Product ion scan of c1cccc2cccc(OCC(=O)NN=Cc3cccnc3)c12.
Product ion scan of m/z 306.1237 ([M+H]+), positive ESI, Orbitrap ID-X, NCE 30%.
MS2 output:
79.041 (63, C5H5N+), 102.091 (11), 105.045 (72, C6H5N2+), 106.065 (29), 120.056 (8, C6H6N3+), 120.068 (16), 122.071 (66, C6H8N3+), 134.071 (17, C7H8N3+), 157.065 (54, C11H9O+), 162.066 (71, C8H8N3O+), 163.074 (100, C8H9N3O+), 178.086 (25), 185.060 (27, C12H9O2+), 306.123 (28, C18H16N3O2+)
